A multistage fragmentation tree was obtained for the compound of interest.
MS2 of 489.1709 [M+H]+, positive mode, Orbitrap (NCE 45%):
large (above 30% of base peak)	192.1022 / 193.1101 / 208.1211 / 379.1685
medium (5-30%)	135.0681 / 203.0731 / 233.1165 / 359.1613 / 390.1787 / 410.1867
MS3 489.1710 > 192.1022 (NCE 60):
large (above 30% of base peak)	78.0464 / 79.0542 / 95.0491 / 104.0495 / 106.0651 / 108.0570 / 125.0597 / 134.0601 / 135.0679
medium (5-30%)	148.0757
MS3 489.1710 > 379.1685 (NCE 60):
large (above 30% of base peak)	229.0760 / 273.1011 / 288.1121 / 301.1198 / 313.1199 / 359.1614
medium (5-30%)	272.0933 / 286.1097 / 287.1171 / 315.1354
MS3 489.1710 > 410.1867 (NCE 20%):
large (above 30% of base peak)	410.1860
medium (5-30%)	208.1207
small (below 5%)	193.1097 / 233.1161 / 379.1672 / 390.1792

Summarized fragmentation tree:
C22H26FN6O4S+ -(C11H12FN5O2S)-> C11H14NO2+
C22H26FN6O4S+ -(C2H6O3S)-> C20H20FN6O+
C22H26FN6O4S+ -(CH3O2S)-> C21H23FN6O2+
formula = C22H25FN6O4S
smiles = COc1cc(N2CCOCC2)ccc1Nc1ncc(F)c(Nc2ccccc2NS(C)(=O)=O)n1
